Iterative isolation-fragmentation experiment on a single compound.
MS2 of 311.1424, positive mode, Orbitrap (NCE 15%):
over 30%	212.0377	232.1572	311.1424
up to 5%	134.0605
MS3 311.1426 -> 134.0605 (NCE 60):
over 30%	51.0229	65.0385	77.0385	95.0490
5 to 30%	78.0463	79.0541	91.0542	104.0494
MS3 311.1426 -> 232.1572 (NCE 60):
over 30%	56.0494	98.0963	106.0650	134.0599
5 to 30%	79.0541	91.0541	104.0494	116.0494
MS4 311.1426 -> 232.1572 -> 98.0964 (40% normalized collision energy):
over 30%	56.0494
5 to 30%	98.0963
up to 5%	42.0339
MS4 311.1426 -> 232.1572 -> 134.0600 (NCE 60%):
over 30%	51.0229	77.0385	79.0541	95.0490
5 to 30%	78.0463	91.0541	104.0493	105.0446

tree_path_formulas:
C15H23N2O3S+ -(C7H15NO2S)-> C8H8NO+
C15H23N2O3S+ -(CH3O2S)-> C14H20N2O+ -(C8H8NO)-> C6H12N+
C15H23N2O3S+ -(CH3O2S)-> C14H20N2O+ -(C6H12N)-> C8H8NO+
Adduct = [M+H]+
Formula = C15H22N2O3S
Smiles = CC1CCN(C(=O)c2ccccc2N(C)S(C)(=O)=O)CC1
